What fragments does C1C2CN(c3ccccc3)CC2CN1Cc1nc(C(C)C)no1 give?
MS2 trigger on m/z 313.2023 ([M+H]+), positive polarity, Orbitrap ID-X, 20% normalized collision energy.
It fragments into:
+++ (>30%): 58.0651, 201.1385, 313.2022
++ (5-30%): 120.0807
